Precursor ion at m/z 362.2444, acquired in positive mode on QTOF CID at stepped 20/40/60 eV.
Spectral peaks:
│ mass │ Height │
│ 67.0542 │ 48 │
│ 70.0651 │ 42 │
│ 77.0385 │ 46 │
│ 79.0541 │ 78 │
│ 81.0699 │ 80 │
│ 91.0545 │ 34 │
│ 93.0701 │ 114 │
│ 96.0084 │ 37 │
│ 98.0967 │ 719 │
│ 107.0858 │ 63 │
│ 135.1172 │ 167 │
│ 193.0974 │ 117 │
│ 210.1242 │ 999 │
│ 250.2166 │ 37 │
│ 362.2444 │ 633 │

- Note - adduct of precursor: [M+H]+
- Parent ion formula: C20H32N3O3+
- Molecular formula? C20H31N3O3
- Structural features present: amide, piperidine
- Deduced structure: CC1C(NC(=O)c2ccon2)CCCN1C(=O)CCCC1CCCCC1
- Putative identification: N-[1-(4-cyclohexylbutanoyl)-2-methylpiperidin-3-yl]-1,2-oxazole-3-carboxamide
